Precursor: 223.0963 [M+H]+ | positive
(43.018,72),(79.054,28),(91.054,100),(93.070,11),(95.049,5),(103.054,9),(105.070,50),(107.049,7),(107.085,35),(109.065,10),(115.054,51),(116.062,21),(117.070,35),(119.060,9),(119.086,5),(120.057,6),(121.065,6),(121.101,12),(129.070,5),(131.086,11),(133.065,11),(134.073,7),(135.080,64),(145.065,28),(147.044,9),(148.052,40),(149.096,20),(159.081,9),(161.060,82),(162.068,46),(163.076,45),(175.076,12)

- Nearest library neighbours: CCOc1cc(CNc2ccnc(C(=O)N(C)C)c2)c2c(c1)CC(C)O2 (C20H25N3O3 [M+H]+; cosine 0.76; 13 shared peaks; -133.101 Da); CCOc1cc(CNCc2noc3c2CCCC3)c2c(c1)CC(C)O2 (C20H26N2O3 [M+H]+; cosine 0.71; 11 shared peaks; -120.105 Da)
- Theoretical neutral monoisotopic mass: 222.0892
- Formula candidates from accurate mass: C10H16F2OS (+0.1 ppm), C12H14O4 (-0.8 ppm), C6H15N4O3P (+3.8 ppm); 4 CHNOPSFCl formulas within 5 ppm
- From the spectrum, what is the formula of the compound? C12H14O4
- SMILES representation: CC1=CC2=C(C)C(=O)C(C)(O)C(O)C2=CO1
- Which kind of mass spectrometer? Orbitrap ID-X
- Energy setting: NCE 60%
